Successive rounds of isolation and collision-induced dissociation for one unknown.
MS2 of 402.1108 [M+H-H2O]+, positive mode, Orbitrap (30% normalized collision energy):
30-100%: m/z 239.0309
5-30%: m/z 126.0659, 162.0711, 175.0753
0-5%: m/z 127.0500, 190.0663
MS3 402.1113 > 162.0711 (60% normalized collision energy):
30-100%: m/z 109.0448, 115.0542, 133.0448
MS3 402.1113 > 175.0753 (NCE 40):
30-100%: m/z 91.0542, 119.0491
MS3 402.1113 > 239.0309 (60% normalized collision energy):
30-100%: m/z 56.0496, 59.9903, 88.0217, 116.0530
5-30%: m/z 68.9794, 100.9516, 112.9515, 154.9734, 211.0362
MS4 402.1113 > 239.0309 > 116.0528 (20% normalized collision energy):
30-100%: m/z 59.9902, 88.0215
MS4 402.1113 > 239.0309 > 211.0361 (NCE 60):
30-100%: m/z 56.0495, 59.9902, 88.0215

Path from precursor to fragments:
C20H21FN3OS2+ -(C10H12N2OS2)-> C10H9FN+
C20H21FN3OS2+ -(C10H10FN)-> C10H11N2OS2+ -(CO)-> C9H11N2S2+
{"formula": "C20H22FN3O2S2", "smiles": "CCN(CC)c1nc2sc(C(=O)N3CCC(O)(c4ccc(F)cc4)C3)cc2s1"}
